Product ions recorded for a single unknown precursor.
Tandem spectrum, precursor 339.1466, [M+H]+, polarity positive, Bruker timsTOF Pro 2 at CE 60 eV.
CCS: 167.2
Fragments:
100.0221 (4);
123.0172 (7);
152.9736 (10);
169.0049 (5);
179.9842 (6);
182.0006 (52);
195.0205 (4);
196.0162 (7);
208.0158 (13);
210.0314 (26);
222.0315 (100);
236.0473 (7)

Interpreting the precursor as [M+H]+ gives M = 339.1466 - 1.0073, i.e. 338.1393 Da.
Accurate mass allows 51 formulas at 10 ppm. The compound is C13H21F3N4OS (+1.5 ppm, 4 rings plus double bonds).
Product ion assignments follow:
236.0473 C8H9F3N3S+, loss of C5H13NO
222.0315 C7H7F3N3S+, loss of C6H15NO
210.0314 C6H7F3N3S+, loss of C7H15NO
208.0158 C6H5F3N3S+, loss of C7H17NO
196.0162 C5H5F3N3S+, loss of C8H17NO
195.0205 C6H6F3N2S+, loss of C7H16N2O
182.0006 C4H3F3N3S+, loss of C9H19NO
179.9842 C4HF3N3S+, loss of C9H21NO
152.9736 C3F3N2S+, loss of C10H22N2O
The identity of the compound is CC(C)(O)CCN1CCCN(c2nnc(C(F)(F)F)s2)CC1, formula C13H21F3N4OS.
Be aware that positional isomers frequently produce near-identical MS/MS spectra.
